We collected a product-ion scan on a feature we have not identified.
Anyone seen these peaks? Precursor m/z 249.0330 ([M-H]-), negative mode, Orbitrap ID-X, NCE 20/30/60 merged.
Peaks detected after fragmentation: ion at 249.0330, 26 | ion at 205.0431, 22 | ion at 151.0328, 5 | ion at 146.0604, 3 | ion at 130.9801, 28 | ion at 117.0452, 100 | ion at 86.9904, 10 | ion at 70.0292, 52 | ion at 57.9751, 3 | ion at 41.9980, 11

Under [M-H]-, neutral M equals 249.0330 + 1.0073 = 250.0403 Da.
17 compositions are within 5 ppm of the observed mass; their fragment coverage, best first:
C11H10N2O3S -3.7 ppm, 100%
C8H8F2N2O5 +0.6 ppm, 70%
C9H12F2N2S2 -2.9 ppm, 58%
Note: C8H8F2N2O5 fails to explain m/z 57.9751, but C11H10N2O3S accounts for it as CNS-.
Given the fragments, C11H10N2O3S is the most plausible formula (-3.7 ppm; RDBE 8).
Breaking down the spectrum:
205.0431 C10H9N2OS-, loss of carbon dioxide (CO2)
151.0328 C7H7N2S-, loss of C4H2O3
130.9801 C4H3O3S-, loss of C7H6N2
117.0452 C7H5N2-, loss of C4H4O3S
86.9904 C3H3OS-, loss of C8H6N2O2
41.9980 CNO-, loss of C10H9NO2S; cyanate
Formula C11H10N2O3S - structure O=C(O)CC1SC(Nc2ccccc2)=NC1=O.
Stereo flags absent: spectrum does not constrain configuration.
